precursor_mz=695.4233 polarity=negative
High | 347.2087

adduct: [2M-H]-
formula: C18H28N4O3
fragments: 347.2087 C18H27N4O3-
rdbe: 7
instrument: Bruker timsTOF Pro 2
collision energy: 20 eV
ccs: 268.7
